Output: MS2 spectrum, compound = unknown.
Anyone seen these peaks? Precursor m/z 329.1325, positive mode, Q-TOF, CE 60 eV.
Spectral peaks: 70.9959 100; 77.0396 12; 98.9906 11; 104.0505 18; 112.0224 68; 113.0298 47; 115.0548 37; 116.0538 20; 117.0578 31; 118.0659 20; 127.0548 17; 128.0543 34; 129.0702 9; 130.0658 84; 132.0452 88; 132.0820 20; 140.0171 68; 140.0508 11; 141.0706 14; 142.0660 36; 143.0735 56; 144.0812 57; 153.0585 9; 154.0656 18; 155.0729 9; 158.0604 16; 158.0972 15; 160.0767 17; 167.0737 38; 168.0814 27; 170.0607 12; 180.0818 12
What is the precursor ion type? [M+H]+
What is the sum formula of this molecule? C18H20N2O2S
Identify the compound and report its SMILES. Cc1nc(C)c(C(=O)N2CC3(CCOCC3)c3ccccc32)s1
Any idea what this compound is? 1-(2,4-dimethyl-1,3-thiazole-5-carbonyl)-1,2-dihydrospiro[indole-3,4'-oxane]
